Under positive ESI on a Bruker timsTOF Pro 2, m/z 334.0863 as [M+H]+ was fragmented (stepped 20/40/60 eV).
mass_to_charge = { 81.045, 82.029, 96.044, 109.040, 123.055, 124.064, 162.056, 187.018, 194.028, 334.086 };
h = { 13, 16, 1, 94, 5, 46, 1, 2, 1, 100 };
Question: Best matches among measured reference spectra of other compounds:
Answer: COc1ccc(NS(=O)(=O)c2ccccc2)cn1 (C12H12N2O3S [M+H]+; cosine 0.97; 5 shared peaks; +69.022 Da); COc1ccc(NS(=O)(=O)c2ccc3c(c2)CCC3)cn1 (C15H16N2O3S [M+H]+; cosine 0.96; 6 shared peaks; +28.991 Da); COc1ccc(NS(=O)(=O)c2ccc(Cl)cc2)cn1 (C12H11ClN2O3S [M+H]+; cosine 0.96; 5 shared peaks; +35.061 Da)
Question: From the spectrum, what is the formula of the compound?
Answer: C15H15N3O4S
Question: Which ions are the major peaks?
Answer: 124.064 C6H8N2O+, 123.055 C6H7N2O+, 109.040 C5H5N2O+, 81.045 C4H5N2+
Question: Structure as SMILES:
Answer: N1(C)C(=O)Cc2cc(S(=O)(=O)Nc3ccc(OC)nc3)ccc21
